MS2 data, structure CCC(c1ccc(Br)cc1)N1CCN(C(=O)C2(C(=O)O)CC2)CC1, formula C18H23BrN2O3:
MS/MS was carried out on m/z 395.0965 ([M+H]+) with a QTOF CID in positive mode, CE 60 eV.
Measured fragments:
Mz 84.069 Int 3
Mz 87.092 Int 5
Mz 89.039 Int 2
Mz 90.047 Int 7
Mz 91.054 Int 2
Mz 95.014 Int 3
Mz 113.024 Int 3
Mz 115.056 Int 2
Mz 117.071 Int 33
Mz 118.078 Int 18
Mz 168.965 Int 100
CCS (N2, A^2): 185.6
